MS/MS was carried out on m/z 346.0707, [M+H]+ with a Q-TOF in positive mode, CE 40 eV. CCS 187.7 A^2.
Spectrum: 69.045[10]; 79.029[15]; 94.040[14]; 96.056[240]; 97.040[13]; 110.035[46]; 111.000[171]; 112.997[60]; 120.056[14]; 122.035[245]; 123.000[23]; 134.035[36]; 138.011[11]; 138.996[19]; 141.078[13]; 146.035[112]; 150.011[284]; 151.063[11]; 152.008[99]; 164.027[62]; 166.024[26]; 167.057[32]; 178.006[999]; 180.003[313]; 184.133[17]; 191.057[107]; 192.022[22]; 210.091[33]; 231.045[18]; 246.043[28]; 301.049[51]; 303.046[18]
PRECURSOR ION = C15H13ClN5O3+
FORMULA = C15H12ClN5O3
RDBE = 12
SMILES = NC(=O)Cn1ccc(NC(=O)c2cc(-c3cccc(Cl)c3)no2)n1
NAME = N-[1-(carbamoylmethyl)-1H-pyrazol-3-yl]-3-(3-chlorophenyl)-1,2-oxazole-5-carboxamide
